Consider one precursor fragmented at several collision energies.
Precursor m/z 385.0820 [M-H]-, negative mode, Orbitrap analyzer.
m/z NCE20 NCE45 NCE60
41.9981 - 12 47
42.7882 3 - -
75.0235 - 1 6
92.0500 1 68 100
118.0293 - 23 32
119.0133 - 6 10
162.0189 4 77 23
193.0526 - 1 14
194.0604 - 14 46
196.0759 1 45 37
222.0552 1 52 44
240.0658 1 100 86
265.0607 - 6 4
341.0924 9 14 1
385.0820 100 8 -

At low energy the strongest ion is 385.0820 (C22H13N2O5-), but at high energy 92.0500 (C6H6N-) outgrows it.
fragments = 341.0924 C21H13N2O3-, 240.0658 C14H10NO3-, 222.0552 C14H8NO2-, 196.0759 C13H10NO-, 194.0604 C13H8NO-, 162.0189 C8H4NO3-, 118.0293 C7H4NO-, 92.0500 C6H6N-
formula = C22H14N2O5
smiles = O=C(O)c1cccc(NC(=O)c2ccc3c(c2)C(=O)N(c2ccccc2)C3=O)c1
